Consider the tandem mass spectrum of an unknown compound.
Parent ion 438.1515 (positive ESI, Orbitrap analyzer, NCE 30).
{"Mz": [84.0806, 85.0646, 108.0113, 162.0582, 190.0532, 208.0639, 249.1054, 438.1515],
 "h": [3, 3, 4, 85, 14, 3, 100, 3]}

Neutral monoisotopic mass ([M+H]+): 438.1515 - 1.0073 = 437.1442 Da
Accurate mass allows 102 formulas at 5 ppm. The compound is C20H27N3O4S2 (-0.2 ppm, 9 rings plus double bonds).
Interpretation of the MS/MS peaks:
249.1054 C13H17N2OS+, loss of C7H11NO3S
190.0532 C7H12NO3S+, loss of C13H16N2OS
162.0582 C6H12NO2S+, loss of C14H16N2O2S
108.0113 C2H6NO2S+, loss of C18H22N2O2S
Which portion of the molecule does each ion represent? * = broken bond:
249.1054 *N(CC1CCCO1)c1nc2c(C)cccc2s1
190.0532 *C(=O)C1CCN(S(C)(=O)=O)CC1
162.0582 *C1CCN(S(C)(=O)=O)CC1
Taken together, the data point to Cc1cccc2sc(N(CC3CCCO3)C(=O)C3CCN(S(C)(=O)=O)CC3)nc12 (C20H27N3O4S2).
